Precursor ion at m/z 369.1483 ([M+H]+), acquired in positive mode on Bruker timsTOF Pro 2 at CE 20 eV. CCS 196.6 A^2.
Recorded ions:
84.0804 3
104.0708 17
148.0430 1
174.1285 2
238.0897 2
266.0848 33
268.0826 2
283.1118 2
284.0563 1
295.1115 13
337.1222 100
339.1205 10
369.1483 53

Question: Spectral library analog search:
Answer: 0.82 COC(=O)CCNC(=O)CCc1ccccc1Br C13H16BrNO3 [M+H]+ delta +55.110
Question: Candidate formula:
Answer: C17H24N2O5S
Question: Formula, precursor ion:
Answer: C17H25N2O5S+
Question: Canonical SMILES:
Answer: COC(=O)CCNC(=O)Cc1ccc(S(=O)(=O)N2CCCCC2)cc1
